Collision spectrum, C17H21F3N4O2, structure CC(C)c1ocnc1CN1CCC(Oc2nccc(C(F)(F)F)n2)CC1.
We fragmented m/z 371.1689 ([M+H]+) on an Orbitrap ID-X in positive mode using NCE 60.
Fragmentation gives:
# Big peaks, >30%
124.0754 [C7H10NO+]
# Mid-size peaks, 5-30%
82.0284 [C4H4NO+]; 84.0805 [C5H10N+]; 96.0805 [C6H10N+]; 96.0441 [C5H6NO+]; 97.0645 [C6H9O+]; 79.0540 [C6H7+]; 43.0177 [C2H3O+]
